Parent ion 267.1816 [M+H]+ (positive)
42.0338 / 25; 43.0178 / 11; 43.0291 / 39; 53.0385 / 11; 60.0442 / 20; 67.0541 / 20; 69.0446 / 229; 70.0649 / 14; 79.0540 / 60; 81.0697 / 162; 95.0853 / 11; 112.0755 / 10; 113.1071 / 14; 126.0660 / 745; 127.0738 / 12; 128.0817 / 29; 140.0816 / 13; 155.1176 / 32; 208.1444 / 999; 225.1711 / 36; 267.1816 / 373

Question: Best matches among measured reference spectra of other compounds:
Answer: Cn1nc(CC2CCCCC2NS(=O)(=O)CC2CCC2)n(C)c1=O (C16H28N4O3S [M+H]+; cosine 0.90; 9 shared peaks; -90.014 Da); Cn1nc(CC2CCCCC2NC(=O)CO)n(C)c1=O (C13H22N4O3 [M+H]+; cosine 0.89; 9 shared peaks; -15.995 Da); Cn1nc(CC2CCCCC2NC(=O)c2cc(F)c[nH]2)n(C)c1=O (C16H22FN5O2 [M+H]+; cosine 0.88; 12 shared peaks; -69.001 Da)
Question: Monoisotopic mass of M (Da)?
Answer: 266.1743
Question: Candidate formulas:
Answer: C13H22N4O2 (+0.2 ppm), C8H23ClN8 (+3.4 ppm), C10H23FN4O3 (-4.1 ppm)
Question: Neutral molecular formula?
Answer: C13H22N4O2
Question: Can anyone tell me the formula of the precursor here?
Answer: C13H23N4O2+
Question: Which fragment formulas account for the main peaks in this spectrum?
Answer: 225.1711 C11H21N4O+; 208.1444 C11H18N3O+; 126.0660 C5H8N3O+; 81.0697 C6H9+; 79.0540 C6H7+
Question: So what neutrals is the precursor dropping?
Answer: C2H2O (ketene) to 225.1711
Question: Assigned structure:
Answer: CC(=O)NC1CCCCC1Cc1nn(C)c(=O)n1C
Question: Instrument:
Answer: Orbitrap ID-X, MSn scans merged into one pseudo-MS2
Question: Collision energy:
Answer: NCE 20/30/40/60 merged
